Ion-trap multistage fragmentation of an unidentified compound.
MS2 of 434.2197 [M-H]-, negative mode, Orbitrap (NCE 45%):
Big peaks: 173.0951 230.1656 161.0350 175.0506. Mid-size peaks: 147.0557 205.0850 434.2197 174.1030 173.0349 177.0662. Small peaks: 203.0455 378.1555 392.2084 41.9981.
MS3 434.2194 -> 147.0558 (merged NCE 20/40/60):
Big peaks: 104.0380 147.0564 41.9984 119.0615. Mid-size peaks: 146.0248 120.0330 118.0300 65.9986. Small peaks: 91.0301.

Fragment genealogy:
C24H28N5O3- -(C16H21N3O2)-> C8H7N2O-
FORMULA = C24H29N5O3
SMILES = Cc1nn(C(C)(C)C)c2nc(C(C)C)cc(C(=O)Nc3ccc4c(c3)OCC(=O)N4C)c12
